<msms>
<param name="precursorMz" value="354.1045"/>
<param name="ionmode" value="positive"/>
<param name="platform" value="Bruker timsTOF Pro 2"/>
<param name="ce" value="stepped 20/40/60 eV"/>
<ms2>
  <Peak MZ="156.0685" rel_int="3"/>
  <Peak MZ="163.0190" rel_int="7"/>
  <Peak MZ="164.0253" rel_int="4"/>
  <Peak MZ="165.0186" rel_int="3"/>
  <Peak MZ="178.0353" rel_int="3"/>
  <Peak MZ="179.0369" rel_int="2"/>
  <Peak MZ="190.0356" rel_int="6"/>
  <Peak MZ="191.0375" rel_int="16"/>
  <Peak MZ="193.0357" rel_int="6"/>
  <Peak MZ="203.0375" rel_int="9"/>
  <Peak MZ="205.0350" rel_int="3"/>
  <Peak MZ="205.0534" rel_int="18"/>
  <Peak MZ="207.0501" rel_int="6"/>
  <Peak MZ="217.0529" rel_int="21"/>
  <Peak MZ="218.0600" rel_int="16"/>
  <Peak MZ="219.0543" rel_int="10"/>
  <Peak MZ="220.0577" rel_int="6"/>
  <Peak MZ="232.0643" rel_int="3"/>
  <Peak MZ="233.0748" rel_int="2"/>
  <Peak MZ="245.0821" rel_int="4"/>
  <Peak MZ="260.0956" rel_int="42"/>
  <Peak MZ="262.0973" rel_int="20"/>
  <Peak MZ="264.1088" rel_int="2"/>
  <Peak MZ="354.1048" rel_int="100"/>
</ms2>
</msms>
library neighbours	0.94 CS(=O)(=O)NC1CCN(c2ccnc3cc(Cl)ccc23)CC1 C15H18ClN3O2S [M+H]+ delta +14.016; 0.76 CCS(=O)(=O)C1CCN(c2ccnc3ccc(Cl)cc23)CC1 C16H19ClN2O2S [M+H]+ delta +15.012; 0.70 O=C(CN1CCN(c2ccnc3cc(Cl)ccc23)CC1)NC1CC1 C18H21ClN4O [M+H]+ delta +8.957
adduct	[M+H]+
candidate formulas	C16H20ClN3O2S (+2.1 ppm), C15H17FN3O4P (+8.9 ppm), C14H19F3NO4P (-8.9 ppm); 97 CHNOPSFCl formulas within 10 ppm
formula	C16H20ClN3O2S
smiles	CCS(=O)(=O)NC1CCN(c2ccnc3cc(Cl)ccc23)CC1
